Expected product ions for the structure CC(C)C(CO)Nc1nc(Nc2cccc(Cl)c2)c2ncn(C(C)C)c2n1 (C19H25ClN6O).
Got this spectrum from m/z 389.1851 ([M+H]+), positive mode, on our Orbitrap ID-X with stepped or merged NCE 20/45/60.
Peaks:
45.0335 3
69.0697 5
109.0507 6
128.0261 2
134.0461 7
219.0436 4
244.0390 29
261.0652 100
273.0657 7
303.1123 15
315.1120 2
329.1277 4
347.1381 5
389.1850 28
